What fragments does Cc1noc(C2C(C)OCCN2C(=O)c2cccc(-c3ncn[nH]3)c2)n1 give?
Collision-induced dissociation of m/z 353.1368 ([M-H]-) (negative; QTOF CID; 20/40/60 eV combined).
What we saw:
143.049 -> I=28
144.056 -> I=37 C8H6N3-
169.052 -> I=9 C9H5N4-
183.066 -> I=3 C10H7N4-
186.067 -> I=11 C10H8N3O-
187.063 -> I=6 C9H7N4O-
188.047 -> I=30
197.048 -> I=4 C10H5N4O-
199.062 -> I=4 C10H7N4O-
213.042 -> I=3
213.078 -> I=11 C11H9N4O-
214.063 -> I=4 C11H8N3O2-
225.078 -> I=6 C12H9N4O-
231.089 -> I=33 C11H11N4O2-
239.094 -> I=9 C13H11N4O-
251.094 -> I=4 C14H11N4O-
257.069 -> I=13
269.105 -> I=35 C14H13N4O2-
312.111 -> I=4 C15H14N5O3-
353.137 -> I=100 C17H17N6O3-
CCS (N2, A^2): 188.1
